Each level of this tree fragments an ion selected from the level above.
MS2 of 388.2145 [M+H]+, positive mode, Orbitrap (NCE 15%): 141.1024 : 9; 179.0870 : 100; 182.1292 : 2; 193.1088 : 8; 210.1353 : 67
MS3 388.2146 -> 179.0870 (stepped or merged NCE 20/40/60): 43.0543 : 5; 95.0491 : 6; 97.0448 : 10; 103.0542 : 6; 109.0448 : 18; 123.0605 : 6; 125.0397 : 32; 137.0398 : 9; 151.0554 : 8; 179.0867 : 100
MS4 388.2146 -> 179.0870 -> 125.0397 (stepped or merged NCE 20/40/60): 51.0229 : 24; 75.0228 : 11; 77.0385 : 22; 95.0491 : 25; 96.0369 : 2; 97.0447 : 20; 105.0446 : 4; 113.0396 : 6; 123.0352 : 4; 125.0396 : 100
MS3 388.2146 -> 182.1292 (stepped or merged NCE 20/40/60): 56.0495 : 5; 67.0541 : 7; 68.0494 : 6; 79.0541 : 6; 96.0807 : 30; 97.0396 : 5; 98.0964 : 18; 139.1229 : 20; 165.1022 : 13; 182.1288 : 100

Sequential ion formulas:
C20H27FN5O2+ -(C9H15N5O)-> C11H12FO+ -(C4H6)-> C7H6FO+
FORMULA	C20H26FN5O2
SMILES	CC1(C)CC(NC(=O)N2CCC(Cn3ccnn3)CC2)c2ccc(F)cc2O1
